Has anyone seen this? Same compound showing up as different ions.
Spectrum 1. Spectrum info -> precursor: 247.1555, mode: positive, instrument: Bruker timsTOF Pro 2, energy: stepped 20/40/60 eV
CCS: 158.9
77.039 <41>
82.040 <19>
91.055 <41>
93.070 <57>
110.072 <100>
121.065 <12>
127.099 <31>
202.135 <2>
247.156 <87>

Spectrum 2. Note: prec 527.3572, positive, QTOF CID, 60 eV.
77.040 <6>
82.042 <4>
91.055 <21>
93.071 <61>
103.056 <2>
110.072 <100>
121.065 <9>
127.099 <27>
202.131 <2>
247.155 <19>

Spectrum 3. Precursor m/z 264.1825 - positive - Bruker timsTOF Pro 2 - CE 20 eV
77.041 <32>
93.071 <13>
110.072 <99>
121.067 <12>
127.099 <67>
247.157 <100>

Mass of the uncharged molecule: 263.1748 from 247.1555 as [M+H-NH3]+, 263.1750 from 527.3572 as [2M+H]+, 263.1752 from 264.1825 as [M+H]+.
FORMULA	C13H21N5O
FRAGMENTS	from the [M+H-NH3]+ precursor, 127.099 C5H11N4+; 110.072 C5H8N3+; 93.070 C7H9+; 91.055 C7H7+; 77.039 C6H5+
NAME	6-amino-N-[(2-ethyl-2H-1,2,3-triazol-4-yl)methyl]bicyclo[3.2.0]heptane-3-carboxamide
SMILES	CCn1ncc(CNC(=O)C2CC3CC(N)C3C2)n1
